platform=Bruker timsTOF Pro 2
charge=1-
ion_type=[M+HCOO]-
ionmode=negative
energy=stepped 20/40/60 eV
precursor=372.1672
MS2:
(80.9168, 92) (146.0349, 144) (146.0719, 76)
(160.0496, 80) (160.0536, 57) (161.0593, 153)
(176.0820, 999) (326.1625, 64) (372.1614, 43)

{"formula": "C17H21N5O2", "smiles": "c1(C(N)=O)cccc(CNC2CC(=O)N(C)C2c2ccnn2C)c1"}
